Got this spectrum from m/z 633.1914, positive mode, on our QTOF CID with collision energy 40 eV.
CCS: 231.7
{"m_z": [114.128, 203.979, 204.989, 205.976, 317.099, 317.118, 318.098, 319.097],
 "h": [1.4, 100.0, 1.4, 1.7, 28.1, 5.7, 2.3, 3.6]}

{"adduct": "[2M+H]+", "formula": "C13H20N2O3S2", "fragments": "203.979 C6H6NO3S2+", "groups": "amide; sulfonamide; thiophene", "smiles": "Cc1sc(C(=O)N(CC(C)C)C2CC2)cc1S(N)(=O)=O"}
